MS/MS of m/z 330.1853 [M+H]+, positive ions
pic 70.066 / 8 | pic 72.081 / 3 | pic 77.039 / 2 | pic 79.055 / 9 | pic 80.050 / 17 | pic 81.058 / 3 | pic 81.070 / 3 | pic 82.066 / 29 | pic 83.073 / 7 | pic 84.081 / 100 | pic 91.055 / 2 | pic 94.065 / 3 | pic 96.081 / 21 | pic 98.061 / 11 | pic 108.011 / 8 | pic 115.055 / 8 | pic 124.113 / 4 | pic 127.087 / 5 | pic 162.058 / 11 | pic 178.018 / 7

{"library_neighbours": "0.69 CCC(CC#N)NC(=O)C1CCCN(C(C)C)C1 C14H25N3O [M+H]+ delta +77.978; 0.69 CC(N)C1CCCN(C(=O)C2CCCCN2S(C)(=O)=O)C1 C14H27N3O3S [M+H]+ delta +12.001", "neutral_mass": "329.1773", "candidate_formulas": "C12H28FN3O4S (-1.3 ppm), C15H27N3O3S (+2.2 ppm), C13H24FN7S (-5.4 ppm), C15H27F4NS (-6.1 ppm); 32 CHNOPSFCl formulas within 10 ppm", "formula": "C15H27N3O3S", "smiles": "C1C(CNC(=O)N(CC2CC2)CC2CC2)CCN1S(C)(=O)=O", "name": "3,3-bis(cyclopropylmethyl)-1-[(1-methanesulfonylpyrrolidin-3-yl)methyl]urea", "instrument": "Bruker timsTOF Pro 2", "collision_energy": "60 eV", "ccs": "176.1"}
